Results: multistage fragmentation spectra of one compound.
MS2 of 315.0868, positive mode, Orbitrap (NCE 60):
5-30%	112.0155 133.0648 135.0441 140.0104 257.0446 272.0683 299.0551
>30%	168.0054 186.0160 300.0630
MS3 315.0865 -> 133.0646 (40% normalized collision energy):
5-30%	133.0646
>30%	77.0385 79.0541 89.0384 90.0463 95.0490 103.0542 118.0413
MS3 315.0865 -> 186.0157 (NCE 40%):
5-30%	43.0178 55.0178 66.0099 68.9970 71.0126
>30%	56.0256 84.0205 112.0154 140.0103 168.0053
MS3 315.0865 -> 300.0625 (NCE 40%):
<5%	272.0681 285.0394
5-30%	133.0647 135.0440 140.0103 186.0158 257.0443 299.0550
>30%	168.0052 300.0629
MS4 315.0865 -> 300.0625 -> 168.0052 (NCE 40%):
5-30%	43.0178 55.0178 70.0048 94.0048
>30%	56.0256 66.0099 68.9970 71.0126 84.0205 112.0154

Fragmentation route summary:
C17H15O6+ -(CH3)-> C16H12O6+
- Which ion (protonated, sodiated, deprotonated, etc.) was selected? [M+H]+
- Determine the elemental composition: C17H14O6
- Superclass/class: Phenylpropanoids and polyketides > Flavonoids
- Which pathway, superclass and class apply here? Shikimates and Phenylpropanoids > Flavonoids
- Enter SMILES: COc1ccc(-c2cc(=O)c3c(O)c(OC)c(O)cc3o2)cc1
- Name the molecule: Pectolinarigenin
- Literature-reported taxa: Cirsium japonicum, Millingtonia hortensis, Schkuhria pinnata, Salvia hypoleuca, among others
